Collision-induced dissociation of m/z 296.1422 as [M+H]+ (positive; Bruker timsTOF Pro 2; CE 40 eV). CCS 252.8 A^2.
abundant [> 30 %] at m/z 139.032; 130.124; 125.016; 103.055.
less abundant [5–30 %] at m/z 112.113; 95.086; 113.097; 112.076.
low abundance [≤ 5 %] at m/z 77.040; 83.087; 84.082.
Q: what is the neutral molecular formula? C16H22ClNO2. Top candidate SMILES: Clc1cccc(CCC(=O)N2CCC(CCCO)C2)c1.
